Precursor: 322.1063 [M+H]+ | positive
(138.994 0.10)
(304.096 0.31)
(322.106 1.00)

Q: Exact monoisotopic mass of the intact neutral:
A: 321.0993
Q: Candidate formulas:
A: C9H21F2N3O3S2 (-0.7 ppm), C14H16ClN5O2 (-0.7 ppm), C11H19N3O6S (-1.3 ppm), C9H17Cl2N9 (+2.0 ppm), C10H22F2NO4PS (+4.7 ppm); 34 CHNOPSFCl formulas within 5 ppm
Q: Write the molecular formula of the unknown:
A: C14H16ClN5O2
Q: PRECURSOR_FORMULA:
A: C14H17ClN5O2+
Q: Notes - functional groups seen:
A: amide, methoxy, benzene ring, aryl chloride
Q: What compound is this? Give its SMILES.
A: COc1nc(CNC(=O)c2ccccc2Cl)nc(N(C)C)n1
Q: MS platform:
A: Orbitrap ID-X
Q: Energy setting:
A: NCE 20%
